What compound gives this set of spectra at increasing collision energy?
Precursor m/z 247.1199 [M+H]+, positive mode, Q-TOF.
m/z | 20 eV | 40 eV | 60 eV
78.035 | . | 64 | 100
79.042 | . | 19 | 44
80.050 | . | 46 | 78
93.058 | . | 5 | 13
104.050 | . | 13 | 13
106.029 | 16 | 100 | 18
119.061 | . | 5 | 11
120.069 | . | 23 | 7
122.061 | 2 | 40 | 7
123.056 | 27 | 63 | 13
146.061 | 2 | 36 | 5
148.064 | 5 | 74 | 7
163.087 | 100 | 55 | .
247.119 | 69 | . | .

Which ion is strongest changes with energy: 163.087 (C9H11N2O+) at the low end, 78.035 (C5H4N+) at the high end.
Q: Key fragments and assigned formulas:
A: 163.087 C9H11N2O+; 148.064 C8H8N2O+; 146.061 C9H8NO+; 123.056 C6H7N2O+; 120.069 C7H8N2+; 119.061 C7H7N2+; 106.029 C6H4NO+; 80.050 C5H6N+
Q: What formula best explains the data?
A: C12H14N4O2
Q: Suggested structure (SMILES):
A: Cc1nc(C(C)(C)NC(=O)c2cccnc2)no1
